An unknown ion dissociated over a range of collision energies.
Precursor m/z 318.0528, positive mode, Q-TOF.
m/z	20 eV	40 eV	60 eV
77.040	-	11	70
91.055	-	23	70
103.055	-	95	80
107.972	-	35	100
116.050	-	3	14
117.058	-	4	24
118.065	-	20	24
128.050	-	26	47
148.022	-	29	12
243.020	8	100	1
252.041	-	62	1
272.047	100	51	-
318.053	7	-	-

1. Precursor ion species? [M+H]+
2. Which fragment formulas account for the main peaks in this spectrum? 272.047 C11H9F3N3S+, 128.050 C9H6N+, 118.065 C8H8N+, 117.058 C8H7N+
3. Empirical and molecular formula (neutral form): C12H10F3N3O2S
4. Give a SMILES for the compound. O=C(O)C(Cc1ccccc1)Nc1nc(C(F)(F)F)ns1
